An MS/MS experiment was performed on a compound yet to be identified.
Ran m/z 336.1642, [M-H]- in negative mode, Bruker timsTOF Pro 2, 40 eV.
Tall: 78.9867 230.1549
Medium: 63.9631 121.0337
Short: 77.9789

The [M-H]- assignment implies a neutral mass of 336.1642 + 1.0073 = 337.1715 Da.
30 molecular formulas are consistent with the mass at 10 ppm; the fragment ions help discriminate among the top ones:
C18H27NO3S +0.9 ppm, 100%
C12H28N5O2PS +4.0 ppm, 100%
C11H24FN7O2S +5.5 ppm, 100%
Fragment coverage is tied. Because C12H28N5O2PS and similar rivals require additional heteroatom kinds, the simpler C18H27NO3S is chosen (+0.9 ppm; RDBE 6).
Assign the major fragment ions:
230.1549 C15H20NO-, loss of C3H6O2S
121.0337 C4H9O2S-, loss of C14H17NO
78.9867 CH3O2S-, loss of C17H23NO
63.9631 O2S-, loss of C18H26NO
Fragment-to-structure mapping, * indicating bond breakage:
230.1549 *CC(=O)NC1CCCCC1Cc1ccccc1
121.0337 *CS(=O)(=O)C(C)C
78.9867 *CS(*)(=O)=O
So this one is N-(2-benzylcyclohexyl)-2-(propane-2-sulfonyl)acetamide, C18H27NO3S, with SMILES CC(C)S(=O)(=O)CC(=O)NC1CCCCC1Cc1ccccc1.
